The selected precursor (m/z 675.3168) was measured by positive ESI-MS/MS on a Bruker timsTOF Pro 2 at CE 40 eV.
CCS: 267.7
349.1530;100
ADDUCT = [2M+Na]+
NEUTRAL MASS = 326.1630
FORMULA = C19H22N2O3
